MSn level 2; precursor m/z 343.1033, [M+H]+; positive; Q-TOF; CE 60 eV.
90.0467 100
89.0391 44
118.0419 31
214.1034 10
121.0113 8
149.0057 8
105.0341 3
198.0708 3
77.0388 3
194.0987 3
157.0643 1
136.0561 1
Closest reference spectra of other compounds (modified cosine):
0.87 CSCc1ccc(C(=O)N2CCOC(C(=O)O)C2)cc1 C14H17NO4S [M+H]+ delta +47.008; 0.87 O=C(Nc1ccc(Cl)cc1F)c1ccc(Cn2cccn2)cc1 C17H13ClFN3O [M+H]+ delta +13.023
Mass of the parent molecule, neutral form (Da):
342.0951
Candidate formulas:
C11H23ClN4O2S2 (+2.7 ppm), C17H15FN4OS (+2.8 ppm), C14H21F3O2S2 (+7.4 ppm), C17H12F2N4O2 (+9.3 ppm); 89 CHNOPSFCl formulas within 10 ppm
From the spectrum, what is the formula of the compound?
C17H15FN4OS
Which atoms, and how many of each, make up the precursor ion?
C17H16FN4OS+
Are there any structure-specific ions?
105.0341 = benzoyl; 77.0388 = phenyl
What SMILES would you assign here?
Cc1ccc(NC(=O)c2ccc(CSc3nnc[nH]3)cc2)c(F)c1
